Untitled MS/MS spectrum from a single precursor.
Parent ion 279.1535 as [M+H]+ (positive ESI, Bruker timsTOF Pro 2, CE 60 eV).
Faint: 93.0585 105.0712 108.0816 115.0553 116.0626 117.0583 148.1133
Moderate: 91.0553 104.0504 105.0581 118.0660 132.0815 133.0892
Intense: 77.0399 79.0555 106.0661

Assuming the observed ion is [M+H]+, M is 279.1535 - 1.0073 = 278.1462 Da.
Elemental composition C15H22N2OS (+3.4 ppm, RDBE 6), picked from 18 formulas within 10 ppm.
Taking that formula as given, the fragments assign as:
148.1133 C10H14N+, loss of C5H9NOS
133.0892 C9H11N+, loss of C6H12NOS
132.0815 C9H10N+, loss of C6H13NOS
118.0660 C8H8N+, loss of C7H15NOS
106.0661 C7H8N+, loss of C8H15NOS
105.0581 C7H7N+, loss of C8H16NOS
104.0504 C7H6N+, loss of C8H17NOS
91.0553 C7H7+, loss of C8H16N2OS
77.0399 C6H5+, loss of C9H18N2OS; phenyl
Structural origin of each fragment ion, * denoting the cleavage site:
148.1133 *c1ccc(C)c(NC(C)C)c1
106.0661 *Nc1cc(*)ccc1C
105.0581 *Nc1cc(*)ccc1C
104.0504 *Nc1cc(*)ccc1C
Answer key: 2-methyl-N-(propan-2-yl)-5-(thiomorpholine-4-carbonyl)aniline (C15H22N2OS); SMILES Cc1ccc(C(=O)N2CCSCC2)cc1NC(C)C
